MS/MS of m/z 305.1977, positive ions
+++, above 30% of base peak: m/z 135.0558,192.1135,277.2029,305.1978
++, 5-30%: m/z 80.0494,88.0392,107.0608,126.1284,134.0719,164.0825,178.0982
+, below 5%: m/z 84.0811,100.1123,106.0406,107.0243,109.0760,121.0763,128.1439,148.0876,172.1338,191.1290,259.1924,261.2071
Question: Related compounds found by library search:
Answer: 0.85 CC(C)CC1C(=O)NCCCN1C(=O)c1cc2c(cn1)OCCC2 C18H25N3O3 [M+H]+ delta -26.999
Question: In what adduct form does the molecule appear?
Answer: [M+H]+
Question: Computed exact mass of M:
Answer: 304.1899
Question: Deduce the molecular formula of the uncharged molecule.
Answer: C16H24N4O2
Question: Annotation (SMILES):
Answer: N1(C(=O)c2c[nH]c(C3CC3)n2)CCCNC(=O)C1CC(C)C
Question: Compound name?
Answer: 4-(2-cyclopropyl-1H-imidazole-4-carbonyl)-3-(2-methylpropyl)-1,4-diazepan-2-one
Question: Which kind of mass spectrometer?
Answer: Bruker timsTOF Pro 2
Question: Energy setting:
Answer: stepped 20/40/60 eV
Question: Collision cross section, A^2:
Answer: 172.5
